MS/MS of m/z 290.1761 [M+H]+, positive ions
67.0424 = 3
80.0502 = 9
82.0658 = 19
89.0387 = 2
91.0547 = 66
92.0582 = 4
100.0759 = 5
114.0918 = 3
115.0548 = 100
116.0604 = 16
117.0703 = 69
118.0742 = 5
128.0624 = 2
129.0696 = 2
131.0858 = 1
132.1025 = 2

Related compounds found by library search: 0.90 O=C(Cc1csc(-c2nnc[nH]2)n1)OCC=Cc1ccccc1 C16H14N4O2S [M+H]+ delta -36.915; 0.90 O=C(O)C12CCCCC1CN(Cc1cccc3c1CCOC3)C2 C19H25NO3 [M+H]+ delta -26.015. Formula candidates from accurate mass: C17H23NO3 (+3.6 ppm), C15H25F2NS (+4.3 ppm), C12H24ClN5O (+6.5 ppm); 12 CHNOPSFCl formulas within 10 ppm. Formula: C17H23NO3. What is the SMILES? COC1CC(CO)N(C(=O)CCC=Cc2ccccc2)C1. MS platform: Bruker timsTOF Pro 2. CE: 60 eV.
